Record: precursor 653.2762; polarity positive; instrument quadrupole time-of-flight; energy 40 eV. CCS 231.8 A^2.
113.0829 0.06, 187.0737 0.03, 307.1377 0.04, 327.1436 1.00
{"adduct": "[2M+H]+", "neutral_mass": "326.1354", "formula": "C15H17F3N4O", "precursor_ion": "C30H35F6N8O2+", "groups": "amide, benzene ring, trifluoromethyl", "name": "2-methyl-N-[(4-methyl-4H-1,2,4-triazol-3-yl)methyl]-2-[3-(trifluoromethyl)phenyl]propanamide", "smiles": "Cn1cnnc1CNC(=O)C(C)(C)c1cccc(C(F)(F)F)c1"}
